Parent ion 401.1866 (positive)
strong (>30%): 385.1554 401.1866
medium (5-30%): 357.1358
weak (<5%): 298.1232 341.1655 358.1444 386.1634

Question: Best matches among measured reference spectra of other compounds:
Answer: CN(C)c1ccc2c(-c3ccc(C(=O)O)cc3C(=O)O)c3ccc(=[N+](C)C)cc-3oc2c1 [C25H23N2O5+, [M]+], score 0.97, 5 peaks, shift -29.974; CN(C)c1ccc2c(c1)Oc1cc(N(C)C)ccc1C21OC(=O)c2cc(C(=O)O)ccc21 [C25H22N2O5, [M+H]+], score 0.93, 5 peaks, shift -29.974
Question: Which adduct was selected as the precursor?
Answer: [M]+
Question: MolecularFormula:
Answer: C25H25N2O3+
Question: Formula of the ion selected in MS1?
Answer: C25H25N2O3+
Question: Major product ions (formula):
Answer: 386.1634 C24H22N2O3+, 385.1554 C24H21N2O3+, 358.1444 C23H20NO3+, 357.1358 C23H19NO3+, 298.1232 C21H16NO+
Question: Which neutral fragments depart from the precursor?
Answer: CH3 (a methyl radical) to 386.1634
Question: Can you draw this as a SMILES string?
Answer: COC(=O)c1ccccc1-c1c2ccc(=[N+](C)C)cc-2oc2cc(N(C)C)ccc12
Question: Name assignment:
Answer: TMRM
Question: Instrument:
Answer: Orbitrap ID-X
Question: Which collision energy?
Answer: 60% (normalized)
